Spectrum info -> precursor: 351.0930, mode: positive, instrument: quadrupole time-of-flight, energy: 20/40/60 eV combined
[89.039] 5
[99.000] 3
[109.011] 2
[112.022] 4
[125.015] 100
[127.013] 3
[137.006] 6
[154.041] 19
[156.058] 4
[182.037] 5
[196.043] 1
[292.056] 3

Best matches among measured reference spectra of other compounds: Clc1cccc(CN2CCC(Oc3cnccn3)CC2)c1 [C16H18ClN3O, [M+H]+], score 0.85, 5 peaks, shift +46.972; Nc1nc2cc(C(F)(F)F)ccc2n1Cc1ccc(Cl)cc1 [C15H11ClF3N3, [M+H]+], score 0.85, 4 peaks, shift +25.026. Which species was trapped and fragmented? [M+H]+. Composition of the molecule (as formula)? C17H19ClN2O2S. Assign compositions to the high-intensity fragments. 182.037 C9H9ClNO+; 154.041 C8H9ClN+; 137.006 C7H5OS+; 125.015 C7H6Cl+; 89.039 C7H5+. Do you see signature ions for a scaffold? 125.015 = chlorobenzyl. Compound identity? N-[(3-chlorophenyl)methyl]-3-acetamido-N-methyl-3-(thiophen-2-yl)propanamide. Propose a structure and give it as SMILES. CC(=O)NC(CC(=O)N(C)Cc1cccc(Cl)c1)c1cccs1.
